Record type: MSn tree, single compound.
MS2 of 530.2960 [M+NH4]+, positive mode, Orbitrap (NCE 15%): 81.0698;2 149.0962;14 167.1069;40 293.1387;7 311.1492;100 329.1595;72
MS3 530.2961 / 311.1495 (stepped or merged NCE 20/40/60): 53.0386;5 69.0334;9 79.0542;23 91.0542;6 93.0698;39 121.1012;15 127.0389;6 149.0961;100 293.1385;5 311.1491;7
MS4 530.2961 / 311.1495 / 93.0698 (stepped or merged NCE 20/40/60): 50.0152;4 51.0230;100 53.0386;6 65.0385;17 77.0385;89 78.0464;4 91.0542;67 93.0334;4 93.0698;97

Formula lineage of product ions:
C26H44NO10+, minus C10H21NO4 gives C16H23O6+, minus C9H14O6 gives C7H9+
Q: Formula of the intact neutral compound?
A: C26H40O10
Q: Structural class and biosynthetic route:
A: Terpenoids > Sesquiterpenoids > Germacrane sesquiterpenoids
Q: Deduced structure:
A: C1CC(C(=O)OCC2OC(OC(=O)C3=CCC(C(C)(C)O)CC3)C(O)C(O)C2O)=CCC1C(C)(C)O
Q: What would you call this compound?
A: Cuniloside B
Q: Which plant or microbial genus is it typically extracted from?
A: Eucalyptus
